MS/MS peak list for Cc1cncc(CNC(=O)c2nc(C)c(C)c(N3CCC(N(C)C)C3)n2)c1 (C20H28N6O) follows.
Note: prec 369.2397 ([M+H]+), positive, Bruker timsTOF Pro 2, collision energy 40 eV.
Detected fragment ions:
            m/z intensidade [%]      atribuição
-----------------------------------------------
       106.0657            80.0          C7H8N+
       148.0880            24.7        C8H10N3+
       174.1034            38.0       C10H12N3+
       176.1182            22.8       C10H14N3+
       204.1377            33.9
       284.1506            33.7      C15H18N5O+
       296.1519            43.8      C16H18N5O+
       298.1666            51.3      C16H20N5O+
       324.1819           100.0      C18H22N5O+
       341.2083            27.1      C18H25N6O+
       369.2406            32.0      C20H29N6O+
CCS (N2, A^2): 197.9
